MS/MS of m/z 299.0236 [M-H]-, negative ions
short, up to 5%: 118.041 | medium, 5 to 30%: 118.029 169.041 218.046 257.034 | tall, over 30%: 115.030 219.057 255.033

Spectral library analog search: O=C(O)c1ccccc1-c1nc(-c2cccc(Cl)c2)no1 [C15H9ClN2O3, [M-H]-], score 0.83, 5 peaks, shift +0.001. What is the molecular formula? C15H9ClN2O3. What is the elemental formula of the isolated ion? C15H8ClN2O3-. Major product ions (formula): 255.033 C14H8ClN2O-; 219.057 C14H7N2O-; 115.030 C7H3N2-. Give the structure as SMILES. O=C(O)c1ccccc1-c1nc(-c2ccc(Cl)cc2)no1. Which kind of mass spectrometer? Bruker timsTOF Pro 2. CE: 40 eV. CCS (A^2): 172.1.
